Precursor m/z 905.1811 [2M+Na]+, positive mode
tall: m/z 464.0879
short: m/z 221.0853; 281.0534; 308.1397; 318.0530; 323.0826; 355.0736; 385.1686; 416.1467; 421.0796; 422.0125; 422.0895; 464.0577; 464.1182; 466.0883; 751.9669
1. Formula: C19H18F3N3O4S
2. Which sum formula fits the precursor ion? C38H36F6N6NaO8S2+
3. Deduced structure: COC1(C(F)(F)F)CCCN(S(=O)(=O)c2cnc3onc(-c4ccccc4)c3c2)C1
4. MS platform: Bruker timsTOF Pro 2
5. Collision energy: 60 eV
6. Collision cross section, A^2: 275.2
